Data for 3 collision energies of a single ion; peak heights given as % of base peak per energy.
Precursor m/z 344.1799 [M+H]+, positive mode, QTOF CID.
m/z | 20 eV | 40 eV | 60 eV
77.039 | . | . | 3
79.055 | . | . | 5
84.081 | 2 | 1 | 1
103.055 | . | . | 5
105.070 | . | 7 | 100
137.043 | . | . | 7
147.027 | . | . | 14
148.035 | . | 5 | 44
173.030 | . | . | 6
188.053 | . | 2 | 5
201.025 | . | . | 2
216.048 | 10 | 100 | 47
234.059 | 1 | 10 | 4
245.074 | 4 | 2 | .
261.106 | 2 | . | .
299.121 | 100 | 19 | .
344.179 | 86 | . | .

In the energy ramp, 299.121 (C17H19N2OS+) starts as the base peak and 105.070 (C8H9+) ends as it.
{"formula": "C19H25N3OS", "smiles": "Cc1ccc(Cc2nc(C(=O)N3CCCC(N(C)C)C3)cs2)cc1"}
